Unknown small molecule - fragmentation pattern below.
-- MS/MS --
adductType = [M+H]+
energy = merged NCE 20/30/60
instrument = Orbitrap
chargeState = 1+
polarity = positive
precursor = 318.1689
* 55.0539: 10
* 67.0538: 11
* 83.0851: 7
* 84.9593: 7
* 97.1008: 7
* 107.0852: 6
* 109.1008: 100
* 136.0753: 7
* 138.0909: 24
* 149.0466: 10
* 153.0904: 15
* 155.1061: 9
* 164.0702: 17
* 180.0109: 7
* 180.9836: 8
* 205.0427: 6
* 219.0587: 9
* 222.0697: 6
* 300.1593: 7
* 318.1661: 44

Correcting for [M+H]+, the parent compound comes out at 318.1689 - 1.0073 = 317.1616 Da.
5 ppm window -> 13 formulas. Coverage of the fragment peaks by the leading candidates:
C12H24N5O3P -0.2 ppm, 82%
C11H20FN7O3 +1.4 ppm, 82%
C18H23NO4 -3.4 ppm, 84%
We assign C18H23NO4, which fits the MS/MS peaks best (-3.4 ppm; RDBE = 8).
Proposed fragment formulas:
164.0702 C9H10NO2+, loss of C9H14O2
153.0904 C9H13O2+, loss of C9H11NO2
149.0466 C8H7NO2+, loss of C10H17O2
138.0909 C8H12NO+, loss of C10H12O3
109.1008 C8H13+, loss of C10H11NO4
67.0538 C5H7+, loss of C13H17NO4
55.0539 C4H7+, loss of C14H17NO4
Suggested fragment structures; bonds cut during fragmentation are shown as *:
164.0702 *C(=O)Nc1cc(C)ccc1OC
153.0904 *C12CCC(C)(C(=O)O1)C2(C)C
138.0909 *Nc1cc(C)ccc1OC
The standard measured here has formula C18H23NO4 and structure COc1ccc(C)cc1NC(=O)C12CCC(C)(C(=O)O1)C2(C)C.
The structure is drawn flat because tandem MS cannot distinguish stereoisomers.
